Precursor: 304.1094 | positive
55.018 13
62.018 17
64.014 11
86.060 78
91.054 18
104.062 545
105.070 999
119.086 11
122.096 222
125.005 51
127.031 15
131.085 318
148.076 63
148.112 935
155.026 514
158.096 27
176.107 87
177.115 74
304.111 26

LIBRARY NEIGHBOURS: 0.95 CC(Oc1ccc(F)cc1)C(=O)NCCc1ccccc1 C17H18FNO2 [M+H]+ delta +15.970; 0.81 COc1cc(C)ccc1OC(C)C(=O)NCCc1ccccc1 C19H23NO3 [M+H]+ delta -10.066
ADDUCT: [M+H]+
FORMULA: C17H18ClNO2
PRECURSOR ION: C17H19ClNO2+
SMILES: CC(Oc1ccccc1Cl)C(=O)NCCc1ccccc1
INSTRUMENT: Orbitrap ID-X
COLLISION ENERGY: NCE 30
